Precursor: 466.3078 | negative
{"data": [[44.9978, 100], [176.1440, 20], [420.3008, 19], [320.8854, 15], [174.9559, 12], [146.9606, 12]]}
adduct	[M+HCOO]-
neutral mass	421.3093
candidate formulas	C27H39N3O (+0.7 ppm), C17H37F2N9O (+1.6 ppm), C19H43N5O3S (+2.2 ppm), C17H40FN9S (-3.7 ppm), C22H39F4N3 (+3.8 ppm); 11 CHNOPSFCl formulas within 5 ppm
formula	C27H39N3O
fragments	420.3008 C27H38N3O-, 176.1440 C12H18N-
neutral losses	CH2O2 (formic acid from the adduct) to 420.3008
class	N-phenylureas
name	Nevanimibe
smiles	CC(C)c1cccc(C(C)C)c1NC(=O)NCC1(c2ccc(N(C)C)cc2)CCCC1
instrument	Orbitrap ID-X
collision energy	stepped or merged NCE 15/20/60
